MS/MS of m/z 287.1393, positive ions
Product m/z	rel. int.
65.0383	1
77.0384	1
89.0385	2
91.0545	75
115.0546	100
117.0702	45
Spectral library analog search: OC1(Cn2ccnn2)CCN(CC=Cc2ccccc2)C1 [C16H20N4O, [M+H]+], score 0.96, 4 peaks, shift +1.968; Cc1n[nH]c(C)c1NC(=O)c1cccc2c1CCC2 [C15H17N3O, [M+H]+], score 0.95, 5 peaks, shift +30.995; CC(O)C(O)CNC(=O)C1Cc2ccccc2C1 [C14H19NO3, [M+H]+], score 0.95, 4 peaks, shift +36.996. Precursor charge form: [M+H]+. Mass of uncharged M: 286.1317. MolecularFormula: C16H18N2O3. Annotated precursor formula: C16H19N2O3+. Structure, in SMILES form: O=C(CCN1C(=O)CCC1=O)NCC=Cc1ccccc1. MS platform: Bruker timsTOF Pro 2. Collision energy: 60 eV. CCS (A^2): 167.8.
